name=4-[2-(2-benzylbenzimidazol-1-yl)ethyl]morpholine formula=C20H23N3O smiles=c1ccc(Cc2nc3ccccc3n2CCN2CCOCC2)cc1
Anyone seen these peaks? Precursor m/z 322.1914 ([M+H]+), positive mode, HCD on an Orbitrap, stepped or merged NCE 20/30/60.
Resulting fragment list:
ABUNDANT (over 30%)	114.091
LESS ABUNDANT (5 to 30%)	70.065,84.080,322.191
LOW ABUNDANCE (up to 5%)	42.034
